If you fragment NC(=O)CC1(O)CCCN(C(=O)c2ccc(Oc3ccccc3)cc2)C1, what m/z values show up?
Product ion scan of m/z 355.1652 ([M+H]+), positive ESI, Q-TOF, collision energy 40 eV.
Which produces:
96.081  6 C6H10N+ | 141.071  12 C11H9+ | 169.066  3 C12H9O+ | 197.060  100 C13H9O2+
